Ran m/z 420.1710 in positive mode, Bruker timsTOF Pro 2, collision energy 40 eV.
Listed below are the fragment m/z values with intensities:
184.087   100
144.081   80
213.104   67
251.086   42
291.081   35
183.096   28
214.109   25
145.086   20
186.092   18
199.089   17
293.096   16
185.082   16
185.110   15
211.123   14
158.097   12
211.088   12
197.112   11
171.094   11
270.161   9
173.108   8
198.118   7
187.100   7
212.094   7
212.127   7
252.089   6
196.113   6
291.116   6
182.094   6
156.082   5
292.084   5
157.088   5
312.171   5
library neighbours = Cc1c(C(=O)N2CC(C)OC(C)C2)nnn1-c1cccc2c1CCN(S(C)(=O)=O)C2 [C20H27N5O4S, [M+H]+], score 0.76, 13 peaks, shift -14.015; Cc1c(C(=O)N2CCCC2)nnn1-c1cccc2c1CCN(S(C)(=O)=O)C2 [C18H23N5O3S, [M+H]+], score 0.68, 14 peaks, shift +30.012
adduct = [M+H]+
formula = C19H25N5O4S
precursor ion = C19H26N5O4S+
smiles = Cc1c(C(=O)N2CCOCC2C)nnn1-c1cccc2c1CCN(S(C)(=O)=O)C2
